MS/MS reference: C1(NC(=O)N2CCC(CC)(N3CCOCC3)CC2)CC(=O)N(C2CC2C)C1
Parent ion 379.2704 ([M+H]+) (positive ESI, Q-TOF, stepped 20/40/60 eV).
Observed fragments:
84.0448 9
88.0762 24
95.0859 5
96.0448 14
96.0814 10
100.0762 5
110.0968 36
112.1124 8
138.0917 100
155.1182 37
292.2025 86
379.2709 38
CCS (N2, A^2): 184.1
